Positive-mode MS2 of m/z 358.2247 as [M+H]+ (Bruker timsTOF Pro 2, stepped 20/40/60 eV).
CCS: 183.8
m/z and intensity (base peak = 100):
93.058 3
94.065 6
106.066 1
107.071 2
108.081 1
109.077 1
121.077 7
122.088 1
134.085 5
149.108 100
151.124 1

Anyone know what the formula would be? C19H27N5O2. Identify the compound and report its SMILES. CCN(C)c1ccc(CN2CCC(C(=O)Nc3cc(C)on3)CC2)cn1.
